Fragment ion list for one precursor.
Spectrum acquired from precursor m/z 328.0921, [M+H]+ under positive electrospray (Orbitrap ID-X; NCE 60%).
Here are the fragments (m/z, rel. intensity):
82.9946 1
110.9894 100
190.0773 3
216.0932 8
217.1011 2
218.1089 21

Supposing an [M+H]+ ion, M works out to 328.0921 - 1.0073 = 327.0848 Da.
Formula: C17H14FN3OS, +2.0 ppm, RDBE 12 (one of 33 candidates at 5 ppm).
With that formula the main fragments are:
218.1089 C12H13FN3+, loss of C5H2OS
216.0932 C12H11FN3+, loss of C5H4OS
110.9894 C5H3OS+, loss of C12H12FN3
The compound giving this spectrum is 2-(2-FLUOROPHENYL)-8-(THIOPHENE-3-CARBONYL)-5H,6H,7H,8H-IMIDAZO[1,2-A]PYRIMIDINE, C17H14FN3OS, SMILES O=C(c1ccsc1)N1CCCn2cc(-c3ccccc3F)nc21.
